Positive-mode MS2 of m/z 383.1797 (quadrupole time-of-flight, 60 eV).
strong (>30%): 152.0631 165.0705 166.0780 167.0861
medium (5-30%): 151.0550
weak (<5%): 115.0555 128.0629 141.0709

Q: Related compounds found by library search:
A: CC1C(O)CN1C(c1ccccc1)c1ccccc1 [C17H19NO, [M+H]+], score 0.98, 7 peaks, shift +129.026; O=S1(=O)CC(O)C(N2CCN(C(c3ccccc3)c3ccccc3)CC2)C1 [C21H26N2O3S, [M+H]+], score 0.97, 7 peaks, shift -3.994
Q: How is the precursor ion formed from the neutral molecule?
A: [M+H]+
Q: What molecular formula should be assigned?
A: C22H26N2O2S
Q: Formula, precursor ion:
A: C22H27N2O2S+
Q: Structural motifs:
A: amide; thioether; benzene ring; pyrrolidine
Q: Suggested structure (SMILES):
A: O=C(CSC(c1ccccc1)c1ccccc1)NCCC(=O)N1CCCC1
